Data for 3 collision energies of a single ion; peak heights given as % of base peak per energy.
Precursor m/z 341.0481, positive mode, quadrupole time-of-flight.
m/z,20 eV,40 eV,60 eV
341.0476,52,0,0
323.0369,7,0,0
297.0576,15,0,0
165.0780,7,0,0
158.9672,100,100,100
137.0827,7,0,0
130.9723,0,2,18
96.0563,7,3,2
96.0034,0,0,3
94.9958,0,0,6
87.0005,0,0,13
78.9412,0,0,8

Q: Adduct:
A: [M+H]+
Q: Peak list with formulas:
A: 297.0576 C12H14ClN4OS+; 158.9672 C6H4ClOS+; 130.9723 C5H4ClS+
Q: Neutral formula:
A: C13H13ClN4O3S
Q: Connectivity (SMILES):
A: Cc1csc(C(=O)N2Cc3nnc(C)n3CC2C(=O)O)c1Cl
